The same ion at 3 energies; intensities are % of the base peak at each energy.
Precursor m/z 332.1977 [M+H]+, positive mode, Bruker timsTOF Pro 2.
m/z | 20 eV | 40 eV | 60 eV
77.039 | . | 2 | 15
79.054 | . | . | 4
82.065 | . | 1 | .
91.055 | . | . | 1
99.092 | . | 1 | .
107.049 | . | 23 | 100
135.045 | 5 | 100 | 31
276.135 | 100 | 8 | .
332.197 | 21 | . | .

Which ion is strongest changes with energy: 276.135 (C14H18N3O3+) at the low end, 107.049 (C7H7O+) at the high end.
- Top-ranked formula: C18H25N3O3
- Translate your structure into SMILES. CC(C)(C)c1nnc(NCc2ccc(C(=O)OC(C)(C)C)cc2)o1
